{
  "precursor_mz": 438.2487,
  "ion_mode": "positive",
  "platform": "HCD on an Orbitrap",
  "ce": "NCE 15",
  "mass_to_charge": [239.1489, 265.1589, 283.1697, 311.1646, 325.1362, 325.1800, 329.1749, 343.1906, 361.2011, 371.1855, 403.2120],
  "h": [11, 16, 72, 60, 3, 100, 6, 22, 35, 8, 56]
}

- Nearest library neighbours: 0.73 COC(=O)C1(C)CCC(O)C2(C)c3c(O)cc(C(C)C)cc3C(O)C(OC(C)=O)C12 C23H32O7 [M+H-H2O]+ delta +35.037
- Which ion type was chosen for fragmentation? [M+NH4]+
- Give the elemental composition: C23H32O7
- Identify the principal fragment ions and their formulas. 403.2120 C23H31O6+, 361.2011 C21H29O5+, 325.1800 C21H25O3+, 311.1646 C20H23O3+, 283.1697 C19H23O2+
- Ontology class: Diterpenoids
- What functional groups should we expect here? ester; phenol; alcohol; methoxy; benzene ring
- Identify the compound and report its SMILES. COC(=O)C1(C)CCC(O)C2(C)c3cc(O)c(C(C)C)cc3C(O)C(OC(C)=O)C12
